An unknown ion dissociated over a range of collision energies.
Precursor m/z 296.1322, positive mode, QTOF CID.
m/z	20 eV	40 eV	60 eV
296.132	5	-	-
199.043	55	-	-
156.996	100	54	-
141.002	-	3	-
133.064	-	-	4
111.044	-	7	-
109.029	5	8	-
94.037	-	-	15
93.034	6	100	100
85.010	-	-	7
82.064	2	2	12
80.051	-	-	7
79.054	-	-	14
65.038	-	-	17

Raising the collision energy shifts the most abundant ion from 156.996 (C6H5O3S+) to 93.034 (C6H5O+).
1. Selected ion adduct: [M+H-H2O]+
2. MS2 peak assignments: 199.043 C9H11O3S+; 156.996 C6H5O3S+; 93.034 C6H5O+; 82.064 C5H8N+; 79.054 C6H7+; 65.038 C5H5+
3. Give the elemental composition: C15H23NO4S
4. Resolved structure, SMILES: CC(C)Oc1ccc(S(=O)(=O)N(C)CC2(CO)CC2)cc1
5. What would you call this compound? N-{[1-(hydroxymethyl)cyclopropyl]methyl}-N-methyl-4-(propan-2-yloxy)benzene-1-sulfonamide
